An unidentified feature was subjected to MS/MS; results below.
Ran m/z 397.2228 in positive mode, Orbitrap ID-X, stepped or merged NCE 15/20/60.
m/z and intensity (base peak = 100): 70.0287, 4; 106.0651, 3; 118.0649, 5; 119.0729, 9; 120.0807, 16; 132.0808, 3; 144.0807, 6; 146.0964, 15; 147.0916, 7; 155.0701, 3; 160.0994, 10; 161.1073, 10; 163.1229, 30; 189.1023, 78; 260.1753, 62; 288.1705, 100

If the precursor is [M+H]+, then M = 397.2228 - 1.0073 = 396.2155 Da.
5 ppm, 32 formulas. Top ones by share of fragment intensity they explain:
C17H29ClN8O +0.6 ppm, 99%
C22H28N4O3 -1.6 ppm, 100%
C19H29FN4O4 -4.4 ppm, 100%
Coverage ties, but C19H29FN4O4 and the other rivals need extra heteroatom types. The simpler C22H28N4O3 is right (-1.6 ppm; RDBE 11).
Assign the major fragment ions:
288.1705 C16H22N3O2+, loss of C6H7NO
260.1753 C15H22N3O+, loss of C7H7NO2
189.1023 C11H13N2O+, loss of C11H16N2O2
163.1229 C10H15N2+, loss of C12H14N2O3
161.1073 C10H13N2+, loss of C12H16N2O3
146.0964 C10H12N+, loss of C12H17N3O3
120.0807 C8H10N+, loss of C14H19N3O3
Each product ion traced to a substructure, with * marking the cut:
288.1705 *C(=O)C(NC(=O)N1CCN(c2ccccc2)CC1)C(C)C
260.1753 *C(NC(=O)N1CCN(c2ccccc2)CC1)C(C)C
189.1023 *C(=O)N1CCN(c2ccccc2)CC1
163.1229 *N1CCN(c2ccccc2)CC1
These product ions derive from CC(C)C(NC(=O)N1CCN(c2ccccc2)CC1)C(=O)Nc1ccc(O)cc1, molecular formula C22H28N4O3.
